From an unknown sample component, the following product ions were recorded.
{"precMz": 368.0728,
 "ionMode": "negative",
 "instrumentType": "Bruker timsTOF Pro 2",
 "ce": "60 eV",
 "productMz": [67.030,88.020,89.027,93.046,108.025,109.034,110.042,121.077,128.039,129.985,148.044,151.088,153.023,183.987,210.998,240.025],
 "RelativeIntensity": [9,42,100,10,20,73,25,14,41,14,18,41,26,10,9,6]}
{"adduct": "[M-H]-", "formula": "C15H16FN3O5S", "smiles": "O=C(O)c1ccc(NS(=O)(=O)c2cnn(C3CCOCC3)c2)cc1F"}
